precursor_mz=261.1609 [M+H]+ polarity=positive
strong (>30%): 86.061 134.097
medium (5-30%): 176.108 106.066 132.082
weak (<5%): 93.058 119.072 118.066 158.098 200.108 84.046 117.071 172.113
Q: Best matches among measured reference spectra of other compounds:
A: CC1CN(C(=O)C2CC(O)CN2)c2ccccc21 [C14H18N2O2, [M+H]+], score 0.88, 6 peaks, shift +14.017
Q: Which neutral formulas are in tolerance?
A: C12H21FN2O3 (0.0 ppm), C14H25ClO2 (-2.6 ppm), C15H20N2O2 (+4.4 ppm), C10H21ClN6 (+7.7 ppm), C10H18F2N6 (-9.5 ppm); 9 CHNOPSFCl formulas within 10 ppm
Q: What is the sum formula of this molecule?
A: C15H20N2O2
Q: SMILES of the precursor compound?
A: CC1Cc2ccccc2N1C(=O)CC1COCCN1
Q: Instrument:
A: Bruker timsTOF Pro 2
Q: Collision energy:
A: 40 eV
